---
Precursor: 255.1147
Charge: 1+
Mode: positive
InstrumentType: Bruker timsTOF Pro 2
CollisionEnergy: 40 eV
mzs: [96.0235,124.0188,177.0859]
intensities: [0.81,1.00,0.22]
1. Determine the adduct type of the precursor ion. [M+H]+
2. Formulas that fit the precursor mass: C7H19ClN6S (-2.4 ppm), C12H15FN2O3 (+3.0 ppm), C12H18N2O2S (-5.8 ppm), C6H16FN6O2P (+7.0 ppm); 18 CHNOPSFCl formulas within 10 ppm
3. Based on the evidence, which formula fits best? C12H15FN2O3
4. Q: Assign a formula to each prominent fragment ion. 124.0188 C6H3FNO+; 96.0235 C5H3FN+
5. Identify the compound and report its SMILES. COC1CC(CO)N(C(=O)c2ccncc2F)C1
